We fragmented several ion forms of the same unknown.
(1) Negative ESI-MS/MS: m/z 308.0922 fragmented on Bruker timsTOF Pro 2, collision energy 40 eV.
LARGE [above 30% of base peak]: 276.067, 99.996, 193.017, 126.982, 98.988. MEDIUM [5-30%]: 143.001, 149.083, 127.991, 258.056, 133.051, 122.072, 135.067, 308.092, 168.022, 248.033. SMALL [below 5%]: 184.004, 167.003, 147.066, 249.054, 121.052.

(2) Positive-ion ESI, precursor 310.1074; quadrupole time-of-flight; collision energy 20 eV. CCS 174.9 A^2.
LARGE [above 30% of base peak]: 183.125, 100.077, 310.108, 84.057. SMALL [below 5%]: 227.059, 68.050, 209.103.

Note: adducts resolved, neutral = 309.0995 from 308.0922 as [M-H]-, 309.1001 from 310.1074 as [M+H]+.
Q: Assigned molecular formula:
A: C13H16ClN5O2
Q: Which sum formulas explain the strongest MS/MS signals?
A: from the [M+H]+ precursor, 227.059 C10H12ClN2O2+, 183.125 C8H15N4O+, 100.077 C5H10NO+, 84.057 C3H6N3+
Q: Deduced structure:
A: COC1CC(c2nncn2C)N(C(=O)c2cc(Cl)c[nH]2)C1
